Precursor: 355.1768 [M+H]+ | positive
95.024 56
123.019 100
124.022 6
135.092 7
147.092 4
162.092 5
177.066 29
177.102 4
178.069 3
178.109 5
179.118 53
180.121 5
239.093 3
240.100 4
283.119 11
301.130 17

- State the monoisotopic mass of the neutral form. 354.1692
- Formulas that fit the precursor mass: C19H22N4O3 (+0.9 ppm), C15H27FO8 (+1.5 ppm), C19H25ClF2N2 (+5.9 ppm), C16H32ClO4P (-8.9 ppm); 54 CHNOPSFCl formulas within 10 ppm
- Write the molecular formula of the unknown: C19H22N4O3
- What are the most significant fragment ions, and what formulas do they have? 301.130 C15H17N4O3+; 283.119 C15H15N4O2+; 179.118 C10H15N2O+; 177.066 C9H9N2O2+; 162.092 C10H12NO+; 135.092 C8H11N2+; 123.019 C5H3N2O2+; 95.024 C4H3N2O+
- Functional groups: amide; aniline nitrogen; benzene ring; morpholine
- Structure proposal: O1CCN(c2cccc(NC(=O)c3cnc(OCC4CC4)cn3)c2)CC1
- Instrument: Bruker timsTOF Pro 2
- Energy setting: 40 eV
- Collision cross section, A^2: 200.1
